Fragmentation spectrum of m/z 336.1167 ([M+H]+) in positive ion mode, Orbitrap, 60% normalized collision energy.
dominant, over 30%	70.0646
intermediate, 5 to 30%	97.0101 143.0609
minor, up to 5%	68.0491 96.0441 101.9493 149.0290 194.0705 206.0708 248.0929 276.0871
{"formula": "C16H18FN3O2S", "smiles": "CCc1ncnc(OC2CCN(C(=O)Cc3ccsc3)C2)c1F"}
